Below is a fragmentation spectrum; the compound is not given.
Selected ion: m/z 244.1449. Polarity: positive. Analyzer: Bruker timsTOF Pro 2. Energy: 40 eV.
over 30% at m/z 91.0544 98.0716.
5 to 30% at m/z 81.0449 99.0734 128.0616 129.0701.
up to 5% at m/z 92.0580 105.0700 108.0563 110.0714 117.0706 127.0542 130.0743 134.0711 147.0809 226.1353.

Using [M+H]+, the arithmetic 244.1449 - 1.0073 gives 243.1376 Da for M.
Of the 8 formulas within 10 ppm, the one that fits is C14H17N3O (+1.9 ppm, RDBE 8).
Proposed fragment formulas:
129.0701 C10H9+, loss of C4H9N3O
128.0616 C10H8+, loss of C4H10N3O
127.0542 C10H7+, loss of C4H11N3O
110.0714 C5H8N3+, loss of C9H10O
98.0716 C4H8N3+, loss of C10H10O
91.0544 C7H7+, loss of C7H11N3O; benzyl/tropylium
81.0449 C4H5N2+, loss of C10H13NO
Fragment-to-structure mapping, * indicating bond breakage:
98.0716 *Nc1cc(C)n[nH]1
91.0544 *Cc1ccccc1
81.0449 *c1cc(C)n[nH]1
Spectrum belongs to N-(3-methyl-1H-pyrazol-5-yl)-4-phenylbutanamide (C14H17N3O); structure given as c1(NC(=O)CCCc2ccccc2)cc(C)n[nH]1.
